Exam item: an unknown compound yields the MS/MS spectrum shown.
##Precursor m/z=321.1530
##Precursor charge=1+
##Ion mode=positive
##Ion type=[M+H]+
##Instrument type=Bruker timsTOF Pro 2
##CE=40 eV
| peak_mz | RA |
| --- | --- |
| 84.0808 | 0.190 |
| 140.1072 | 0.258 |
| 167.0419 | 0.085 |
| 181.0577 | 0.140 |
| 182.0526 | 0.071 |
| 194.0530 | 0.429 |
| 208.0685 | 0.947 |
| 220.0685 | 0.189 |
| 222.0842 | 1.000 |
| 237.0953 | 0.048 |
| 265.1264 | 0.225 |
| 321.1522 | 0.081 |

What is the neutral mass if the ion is [M+H]+? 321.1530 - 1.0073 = 320.1457 Da.
Against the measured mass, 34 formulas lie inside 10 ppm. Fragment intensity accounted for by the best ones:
C11H16N10O2 -0.1 ppm, 100%
C11H24N6OS2 +1.3 ppm, 100%
C16H18F2N4O +2.7 ppm, 100%
C10H20N6O6 +4.0 ppm, 100%
C13H25ClN4OS +6.1 ppm, 100%
Same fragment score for C16H18F2N4O and C11H16N10O2; reported formula C16H18F2N4O (error +2.7 ppm, RDBE 9).
My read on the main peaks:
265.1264 C13H15F2N4+, loss of C3H4O
222.0842 C11H10F2N3+, loss of C5H9NO
220.0685 C11H8F2N3+, loss of C5H11NO
208.0685 C10H8F2N3+, loss of C6H11NO
194.0530 C9H6F2N3+, loss of C7H13NO
140.1072 C8H14NO+, loss of C8H5F2N3
84.0808 C5H10N+, loss of C11H9F2N3O
Name: 1-[4-(6,7-difluoroquinazolin-4-yl)-1,4-diazepan-1-yl]propan-1-one; Formula: C16H18F2N4O; SMILES: CCC(=O)N1CCCN(c2ncnc3cc(F)c(F)cc23)CC1
